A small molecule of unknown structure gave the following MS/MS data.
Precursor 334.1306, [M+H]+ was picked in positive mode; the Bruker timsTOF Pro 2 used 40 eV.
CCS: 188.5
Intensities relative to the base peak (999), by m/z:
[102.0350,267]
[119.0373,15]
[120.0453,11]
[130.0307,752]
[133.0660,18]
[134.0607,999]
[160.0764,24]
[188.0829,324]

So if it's [M+H]+, the molecule itself is 334.1306 - 1.0073 = 333.1233 Da.
Taking C18H15N5O2 from the 56 candidates at 10 ppm (+2.2 ppm error, RDBE 14).
Product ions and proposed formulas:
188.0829 C10H10N3O+, loss of C8H6N2O
134.0607 C8H8NO+, loss of C10H8N4O
130.0307 C8H4NO+, loss of C10H12N4O
102.0350 C7H4N+, loss of C11H12N4O2
Solution: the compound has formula C18H15N5O2 and SMILES COc1ccc(-c2nc(CNC(=O)c3ccc(C#N)cc3)n[nH]2)cc1.
